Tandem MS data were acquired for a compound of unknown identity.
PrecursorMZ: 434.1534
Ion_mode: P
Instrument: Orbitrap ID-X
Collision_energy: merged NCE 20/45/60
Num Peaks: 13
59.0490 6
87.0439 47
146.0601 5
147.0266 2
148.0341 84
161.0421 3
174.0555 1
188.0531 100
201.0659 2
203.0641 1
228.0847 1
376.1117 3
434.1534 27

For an [M+H]+ ion, the uncharged species has mass 434.1534 - 1.0073 = 433.1461 Da.
Taking C24H23N3O3S from the 97 candidates at 5 ppm (+0.3 ppm error, RDBE 15).
Consistent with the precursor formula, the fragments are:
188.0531 C11H10NS+, loss of C13H14N2O3
87.0439 C4H7O2+, loss of C20H17N3OS
59.0490 C3H7O+, loss of C21H17N3O2S
Structural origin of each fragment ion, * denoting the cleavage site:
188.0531 *Cc1nc(-c2ccc(C)cc2)cs1
87.0439 *C1OCCCO1
The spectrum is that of PHT-7.3, C24H23N3O3S, SMILES Cc1ccc(-c2csc(Cn3nc(CC4OCCCO4)c4ccccc4c3=O)n2)cc1.
